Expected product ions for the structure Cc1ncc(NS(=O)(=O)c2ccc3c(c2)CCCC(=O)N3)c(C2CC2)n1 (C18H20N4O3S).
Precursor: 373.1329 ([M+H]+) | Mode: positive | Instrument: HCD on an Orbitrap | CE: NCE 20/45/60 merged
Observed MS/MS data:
80.0492: 0.08
107.0601: 0.11 C6H7N2+
121.0758: 0.03 C7H9N2+
134.0710: 0.68 C7H8N3+
148.0866: 1.00 C8H10N3+
149.0944: 0.48 C8H11N3+
373.1325: 0.54 C18H21N4O3S+
